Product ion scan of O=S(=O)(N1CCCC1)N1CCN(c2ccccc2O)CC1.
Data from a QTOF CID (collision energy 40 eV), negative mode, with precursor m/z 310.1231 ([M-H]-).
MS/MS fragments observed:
64.971[4%]
78.974[25%]
93.035[5%]
107.037[15%]
108.046[21%]
118.029[23%]
120.045[92%]
123.999[32%]
134.060[22%]
146.048[4%]
149.039[100%]
161.072[27%]
Ion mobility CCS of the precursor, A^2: 168.3
